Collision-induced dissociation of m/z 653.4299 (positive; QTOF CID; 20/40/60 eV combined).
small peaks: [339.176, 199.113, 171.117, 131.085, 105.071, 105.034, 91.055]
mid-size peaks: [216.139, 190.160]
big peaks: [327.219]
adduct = [2M+H]+
formula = C19H26N4O
smiles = CC1(c2ccccc2)CCCN(C(=O)NCCc2cn[nH]c2)CC1
